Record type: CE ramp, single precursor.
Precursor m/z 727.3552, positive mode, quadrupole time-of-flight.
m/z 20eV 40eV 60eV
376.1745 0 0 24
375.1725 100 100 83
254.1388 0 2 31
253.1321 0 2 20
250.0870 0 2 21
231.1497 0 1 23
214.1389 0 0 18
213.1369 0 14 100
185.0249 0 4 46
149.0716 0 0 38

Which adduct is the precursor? [2M+Na]+
Can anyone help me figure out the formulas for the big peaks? 213.1369 C12H18N2Na+, 185.0249 C6H10NaO3S+, 149.0716 C8H9N2O+
What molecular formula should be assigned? C18H28N2O3S
SMILES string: Cc1ccn(C(=O)CS(=O)(=O)CC(C)C)c(=NC2CCCCC2)c1
